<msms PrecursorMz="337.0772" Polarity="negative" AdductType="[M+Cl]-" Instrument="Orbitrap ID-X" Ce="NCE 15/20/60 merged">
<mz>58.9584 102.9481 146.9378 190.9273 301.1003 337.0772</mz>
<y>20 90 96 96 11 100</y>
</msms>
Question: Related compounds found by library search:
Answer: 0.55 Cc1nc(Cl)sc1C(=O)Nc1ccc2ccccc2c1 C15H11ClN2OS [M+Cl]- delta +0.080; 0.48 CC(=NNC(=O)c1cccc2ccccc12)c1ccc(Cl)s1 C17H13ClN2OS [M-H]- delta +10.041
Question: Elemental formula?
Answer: C16H18N2O2S
Question: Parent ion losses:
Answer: ClH (hydrogen chloride) to 301.1003
Question: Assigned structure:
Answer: O=C(Cc1ccccc1)NCCCNC(=O)c1cccs1
